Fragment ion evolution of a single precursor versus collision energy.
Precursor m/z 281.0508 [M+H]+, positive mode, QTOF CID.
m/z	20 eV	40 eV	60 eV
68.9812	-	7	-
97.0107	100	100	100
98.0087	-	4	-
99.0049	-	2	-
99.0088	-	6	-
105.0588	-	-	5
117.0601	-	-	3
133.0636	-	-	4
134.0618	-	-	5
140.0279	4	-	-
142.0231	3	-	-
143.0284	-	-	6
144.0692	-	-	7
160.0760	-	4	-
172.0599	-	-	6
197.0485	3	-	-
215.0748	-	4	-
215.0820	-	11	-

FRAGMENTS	97.0107 C5H5S+
FORMULA	C13H13ClN2OS
SMILES	O=C(CNCc1cccs1)Nc1cccc(Cl)c1
